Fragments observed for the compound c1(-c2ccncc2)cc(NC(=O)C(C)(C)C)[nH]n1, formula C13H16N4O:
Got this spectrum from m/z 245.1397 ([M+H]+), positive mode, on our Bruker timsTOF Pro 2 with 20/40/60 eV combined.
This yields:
245.140: 999 <C13H17N4O+>
171.067: 306 <C9H7N4+>
131.061: 197
104.050: 157
116.050: 122
79.042: 102 <C5H5N+>
142.053: 93
160.072: 90
143.060: 81
227.129: 52 <C13H15N4+>
89.039: 39
144.057: 35 <C8H6N3+>
106.065: 28
133.075: 27
CCS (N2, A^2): 164.7
